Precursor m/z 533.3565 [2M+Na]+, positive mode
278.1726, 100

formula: C14H25NO3
fragments: 278.1726 C14H25NNaO3+
instrument: Bruker timsTOF Pro 2
collision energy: 20/40/60 eV combined
ccs: 234.7
